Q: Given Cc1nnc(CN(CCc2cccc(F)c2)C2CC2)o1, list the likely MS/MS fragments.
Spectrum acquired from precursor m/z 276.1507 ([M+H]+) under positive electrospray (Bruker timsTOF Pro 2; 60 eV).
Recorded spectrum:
103.0545 [100](C8H7+) 77.0387 [68](C6H5+) 123.0607 [18](C8H8F+) 102.0460 [6] 97.0448 [5](C6H6F+) 121.0454 [4](C8H6F+) 101.0385 [4](C8H5+) 95.0294 [3](C6H4F+)
CCS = 162.2
